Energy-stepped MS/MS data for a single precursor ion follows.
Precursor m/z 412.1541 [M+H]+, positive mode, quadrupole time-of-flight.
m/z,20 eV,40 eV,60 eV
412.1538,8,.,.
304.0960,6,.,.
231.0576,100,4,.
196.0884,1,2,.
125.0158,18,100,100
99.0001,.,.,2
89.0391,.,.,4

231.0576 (C14H12ClO+) rules the low-energy spectrum, and 125.0158 (C7H6Cl+) rules the high-energy one.
Q: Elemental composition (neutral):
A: C21H22ClN5O2
Q: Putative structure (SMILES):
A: COc1ccccc1C(NC(=O)N1CCn2nc(C)nc2C1)c1ccccc1Cl
